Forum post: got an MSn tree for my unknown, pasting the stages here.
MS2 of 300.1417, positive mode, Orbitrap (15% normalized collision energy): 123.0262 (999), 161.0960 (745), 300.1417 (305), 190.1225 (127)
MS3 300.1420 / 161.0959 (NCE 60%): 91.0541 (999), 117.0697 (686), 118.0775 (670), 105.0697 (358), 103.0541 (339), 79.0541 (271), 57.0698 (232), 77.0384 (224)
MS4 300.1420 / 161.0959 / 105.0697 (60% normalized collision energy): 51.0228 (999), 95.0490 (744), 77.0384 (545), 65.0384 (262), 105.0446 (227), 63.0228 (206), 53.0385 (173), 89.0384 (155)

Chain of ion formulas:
C18H22NOS+, minus C7H9NS gives C11H13O+, minus C3H4O gives C8H9+
- Adduct: [M+H-H2O]+
- What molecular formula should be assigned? C18H23NO2S
- Predicted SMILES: c1csc(C(O)CCNC(=O)c2ccc(C(C)(C)C)cc2)c1
